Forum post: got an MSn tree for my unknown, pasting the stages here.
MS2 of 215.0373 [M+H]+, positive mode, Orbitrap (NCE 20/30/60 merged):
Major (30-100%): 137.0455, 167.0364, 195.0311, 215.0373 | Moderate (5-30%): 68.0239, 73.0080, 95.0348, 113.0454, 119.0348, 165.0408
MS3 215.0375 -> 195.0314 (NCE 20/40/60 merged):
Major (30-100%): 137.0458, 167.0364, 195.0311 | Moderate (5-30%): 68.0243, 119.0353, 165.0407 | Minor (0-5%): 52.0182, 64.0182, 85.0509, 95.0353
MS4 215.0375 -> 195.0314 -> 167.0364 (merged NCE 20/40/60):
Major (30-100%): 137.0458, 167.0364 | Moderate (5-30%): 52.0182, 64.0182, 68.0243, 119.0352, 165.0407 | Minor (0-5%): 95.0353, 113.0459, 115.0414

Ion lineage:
C7H5F2N4O2+ -(FH)-> C7H4FN4O2+ -(CO)-> C6H4FN4O+
1. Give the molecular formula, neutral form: C7H4F2N4O2
2. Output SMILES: O=C(O)c1cnc2ncnn2c1C(F)F
